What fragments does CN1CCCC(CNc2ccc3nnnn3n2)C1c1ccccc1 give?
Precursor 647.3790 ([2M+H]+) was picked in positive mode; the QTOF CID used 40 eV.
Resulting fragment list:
81.043 | 5
84.079 | 5 [C5H10N+]
91.054 | 4 [C7H7+]
96.058 | 4
117.071 | 7 [C9H9+]
173.120 | 7 [C12H15N+]
174.129 | 8 [C12H16N+]
176.145 | 6 [C12H18N+]
186.127 | 27 [C13H16N+]
188.142 | 8 [C13H18N+]
211.121 | 4
237.142 | 9
251.157 | 14
252.154 | 4
296.188 | 5
324.193 | 100 [C17H22N7+]
